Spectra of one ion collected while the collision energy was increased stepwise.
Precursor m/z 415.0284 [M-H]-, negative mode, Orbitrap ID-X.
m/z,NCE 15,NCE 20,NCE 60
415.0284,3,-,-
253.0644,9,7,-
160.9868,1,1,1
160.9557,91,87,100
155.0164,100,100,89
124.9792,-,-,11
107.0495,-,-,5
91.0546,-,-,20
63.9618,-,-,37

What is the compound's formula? C17H18Cl2N2O4S
What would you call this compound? N'-[4-(2,4-dichlorophenoxy)butanoyl]-4-methylbenzenesulfonohydrazide
Structure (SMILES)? Cc1ccc(S(=O)(=O)NNC(=O)CCCOc2ccc(Cl)cc2Cl)cc1
